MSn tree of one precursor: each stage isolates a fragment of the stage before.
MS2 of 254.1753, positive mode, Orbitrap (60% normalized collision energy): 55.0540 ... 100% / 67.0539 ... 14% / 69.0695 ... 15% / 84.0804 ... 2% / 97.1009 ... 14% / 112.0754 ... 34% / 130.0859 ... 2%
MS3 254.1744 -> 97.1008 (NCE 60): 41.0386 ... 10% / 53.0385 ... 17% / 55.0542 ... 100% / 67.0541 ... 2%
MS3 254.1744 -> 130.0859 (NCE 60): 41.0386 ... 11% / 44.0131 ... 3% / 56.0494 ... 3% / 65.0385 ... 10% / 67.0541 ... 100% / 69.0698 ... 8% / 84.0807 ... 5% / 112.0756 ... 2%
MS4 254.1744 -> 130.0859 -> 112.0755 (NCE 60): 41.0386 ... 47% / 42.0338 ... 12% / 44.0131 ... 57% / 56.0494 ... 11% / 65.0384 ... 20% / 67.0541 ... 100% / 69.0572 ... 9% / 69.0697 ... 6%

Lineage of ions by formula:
C14H24NO3+ -(C7H11NO3)-> C7H13+
C14H24NO3+ -(C8H12O)-> C6H12NO2+ -(H2O)-> C6H10NO+
1. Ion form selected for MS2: [M+H]+
2. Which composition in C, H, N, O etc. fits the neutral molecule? C14H23NO3
3. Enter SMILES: C(=O)(O)C1CCC(NC(=O)C2CCCCCC2)C1
